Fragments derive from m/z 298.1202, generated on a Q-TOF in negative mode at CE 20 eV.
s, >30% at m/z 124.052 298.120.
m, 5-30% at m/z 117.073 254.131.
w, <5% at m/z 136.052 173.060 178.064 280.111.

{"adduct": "[M-H]-", "formula": "C16H17N3O3", "smiles": "Cc1cc(C(=O)N2CC(C(=O)O)C(c3ccccc3)C2)n[nH]1"}
